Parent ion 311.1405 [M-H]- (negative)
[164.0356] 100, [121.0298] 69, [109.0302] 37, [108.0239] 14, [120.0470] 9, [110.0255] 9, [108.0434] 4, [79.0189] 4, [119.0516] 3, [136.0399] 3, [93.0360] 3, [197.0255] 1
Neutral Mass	312.1474
Candidate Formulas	C18H20N2O3 (+1.2 ppm), C16H22F2N2S (+1.9 ppm), C16H25O4P (-4.1 ppm); 37 CHNOPSFCl formulas within 10 ppm
Formula	C18H20N2O3
Groups	amide; phenol; aniline nitrogen; benzene ring
Smiles	CN1CCC(CNC(=O)c2cc(O)cc(O)c2)c2ccccc21
Instrument	Bruker timsTOF Pro 2
Collision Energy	60 eV
Ccs	183.0
